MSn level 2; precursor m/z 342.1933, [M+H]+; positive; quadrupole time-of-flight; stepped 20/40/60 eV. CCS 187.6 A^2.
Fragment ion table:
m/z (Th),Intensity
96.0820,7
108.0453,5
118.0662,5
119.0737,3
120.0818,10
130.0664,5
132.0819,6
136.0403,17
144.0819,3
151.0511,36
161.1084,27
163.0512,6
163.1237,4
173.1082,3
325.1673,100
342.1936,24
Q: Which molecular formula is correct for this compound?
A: C18H23N5O2
Q: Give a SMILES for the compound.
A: CN1CCC(CNC(=O)c2cc(C(N)=O)cn2C)C1c1cccnc1
